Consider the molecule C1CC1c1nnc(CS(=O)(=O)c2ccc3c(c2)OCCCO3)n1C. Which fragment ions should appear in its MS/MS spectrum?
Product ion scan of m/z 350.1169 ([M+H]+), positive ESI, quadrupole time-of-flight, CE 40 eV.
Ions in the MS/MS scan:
> 30 %: 122.072 [C6H8N3+] 136.087 [C7H10N3+] 137.095. 5–30 %: 81.045 [C4H5N2+] 96.068 152.082 197.027 [C9H9O3S+]. ≤ 5 %: 68.049 82.065 95.061 97.066 110.072 [C5H8N3+] 111.079 168.996 [C7H5O3S+] 350.116 [C16H20N3O4S+].
